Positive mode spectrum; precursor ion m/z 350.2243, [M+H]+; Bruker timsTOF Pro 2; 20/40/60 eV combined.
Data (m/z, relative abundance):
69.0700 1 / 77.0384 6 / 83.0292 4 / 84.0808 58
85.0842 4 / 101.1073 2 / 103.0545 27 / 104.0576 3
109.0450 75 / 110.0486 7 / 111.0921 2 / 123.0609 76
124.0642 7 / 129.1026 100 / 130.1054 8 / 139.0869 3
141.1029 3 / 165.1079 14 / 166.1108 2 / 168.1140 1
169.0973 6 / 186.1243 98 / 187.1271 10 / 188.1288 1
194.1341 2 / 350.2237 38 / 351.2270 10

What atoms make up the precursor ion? C19H29FN3O2+
Which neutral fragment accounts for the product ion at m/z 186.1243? C11H13F
Motif-indicating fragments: 109.0450 = fluorobenzyl, 77.0384 = phenyl
Formula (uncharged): C19H28FN3O2
Q: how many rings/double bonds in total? 7
Q: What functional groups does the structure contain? amide, lactam, secondary amine, benzene ring, aryl fluoride
Top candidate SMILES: CC(C)(C)C(NCC(=O)NC1CCCCNC1=O)c1cccc(F)c1
Putative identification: 2-{[1-(3-fluorophenyl)-2,2-dimethylpropyl]amino}-N-(2-oxoazepan-3-yl)acetamide
